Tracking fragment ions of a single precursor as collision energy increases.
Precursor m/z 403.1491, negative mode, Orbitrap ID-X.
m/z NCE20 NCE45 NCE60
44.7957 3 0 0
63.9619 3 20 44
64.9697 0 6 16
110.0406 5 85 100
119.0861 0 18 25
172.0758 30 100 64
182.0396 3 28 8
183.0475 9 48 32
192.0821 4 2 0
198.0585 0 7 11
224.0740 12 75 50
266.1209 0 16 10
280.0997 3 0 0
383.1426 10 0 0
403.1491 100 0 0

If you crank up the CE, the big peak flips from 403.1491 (C21H24FN2O3S-) to 110.0406 (C6H5FN-).
Adduct: [M-H]-. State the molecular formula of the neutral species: C21H25FN2O3S. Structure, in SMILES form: Cc1cc(C)c(S(=O)(=O)N2CCCC(C(=O)Nc3ccccc3F)C2)c(C)c1.
